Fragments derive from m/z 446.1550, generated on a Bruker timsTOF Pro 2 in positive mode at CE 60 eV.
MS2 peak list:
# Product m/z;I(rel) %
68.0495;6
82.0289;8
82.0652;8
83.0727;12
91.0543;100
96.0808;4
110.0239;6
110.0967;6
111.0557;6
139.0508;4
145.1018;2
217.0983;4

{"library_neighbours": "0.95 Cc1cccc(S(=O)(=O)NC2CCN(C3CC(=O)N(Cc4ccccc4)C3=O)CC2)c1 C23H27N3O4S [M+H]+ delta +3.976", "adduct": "[M+H]+", "neutral_mass": "445.1472", "formula": "C22H24FN3O4S", "precursor_ion": "C22H25FN3O4S+", "diagnostic_ions": "91.0543 = benzyl/tropylium", "groups": "imide, tertiary amine, sulfonamide, benzene ring, piperidine, aryl fluoride", "smiles": "O=C1CC(N2CCC(NS(=O)(=O)c3ccc(F)cc3)CC2)C(=O)N1Cc1ccccc1"}
